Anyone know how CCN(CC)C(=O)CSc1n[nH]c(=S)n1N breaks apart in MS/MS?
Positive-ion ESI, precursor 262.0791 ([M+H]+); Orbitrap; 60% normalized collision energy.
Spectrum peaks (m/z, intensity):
# dominant (>30%)
44.049 [C2H6N+] 72.080 [C4H10N+] 74.096 [C4H12N+] 75.001 87.001
# intermediate (5-30%)
43.018 [C2H3O+] 44.979 [CHS+] 55.029 58.065 [C3H8N+] 59.990 72.044 [C3H6NO+] 86.096 [C5H12N+] 101.946 102.012 [C2H4N3S+] 117.023 [C2H5N4S+] 118.068 [C5H12NS+] 131.015 133.984 [C2H4N3S2+] 160.995 [C3H5N4S2+] 188.990 [C4H5N4OS2+]
